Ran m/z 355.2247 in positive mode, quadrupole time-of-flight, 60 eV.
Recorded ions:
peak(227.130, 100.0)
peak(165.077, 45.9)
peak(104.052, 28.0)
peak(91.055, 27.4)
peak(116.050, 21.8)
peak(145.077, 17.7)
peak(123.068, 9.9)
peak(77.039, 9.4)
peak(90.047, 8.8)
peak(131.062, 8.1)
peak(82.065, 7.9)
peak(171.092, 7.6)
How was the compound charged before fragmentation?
[M+H]+
Suggest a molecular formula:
C19H26N6O
Structural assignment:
CN1CCN(Cc2ccc(C(=O)Nc3nnc(C4CC4)n3C)cc2)CC1
